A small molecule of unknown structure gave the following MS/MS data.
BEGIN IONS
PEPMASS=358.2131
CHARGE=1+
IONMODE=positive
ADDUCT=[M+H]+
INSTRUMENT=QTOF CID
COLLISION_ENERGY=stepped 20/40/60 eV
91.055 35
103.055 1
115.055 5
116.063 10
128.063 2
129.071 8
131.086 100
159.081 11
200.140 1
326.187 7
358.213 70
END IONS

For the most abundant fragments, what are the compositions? 326.187 C19H24N3O2+; 159.081 C11H11O+; 131.086 C10H11+; 129.071 C10H9+; 116.063 C9H8+; 115.055 C9H7+; 91.055 C7H7+. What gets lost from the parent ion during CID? CH4O (methanol) to 326.187. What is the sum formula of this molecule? C20H27N3O3. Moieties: amide, methoxy, urea, benzene ring, piperidine. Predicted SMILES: O=C1NC2CN(C(=O)C3(c4ccccc4C)CC3)CCC2N1CCOC.
